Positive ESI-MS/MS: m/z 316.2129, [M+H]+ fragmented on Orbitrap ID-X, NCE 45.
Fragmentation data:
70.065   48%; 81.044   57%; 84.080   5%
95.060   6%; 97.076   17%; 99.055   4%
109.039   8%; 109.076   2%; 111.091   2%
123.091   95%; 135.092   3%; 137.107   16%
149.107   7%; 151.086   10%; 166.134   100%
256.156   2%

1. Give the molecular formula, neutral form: C17H25N5O
2. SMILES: CC(C)n1ccc(CC(=O)N2CCCC(c3ccnn3C)C2)n1
